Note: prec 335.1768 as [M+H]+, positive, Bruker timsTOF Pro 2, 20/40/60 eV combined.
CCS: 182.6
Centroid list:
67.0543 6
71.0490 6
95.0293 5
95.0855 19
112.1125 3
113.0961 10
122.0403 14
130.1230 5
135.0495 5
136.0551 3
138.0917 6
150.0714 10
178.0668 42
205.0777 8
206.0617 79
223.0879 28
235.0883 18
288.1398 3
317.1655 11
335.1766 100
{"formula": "C18H23FN2O3", "groups": "amide, lactam, benzene ring, aryl fluoride", "smiles": "O=C(NCCC1CCCCO1)C1CCN(c2ccc(F)cc2)C1=O"}
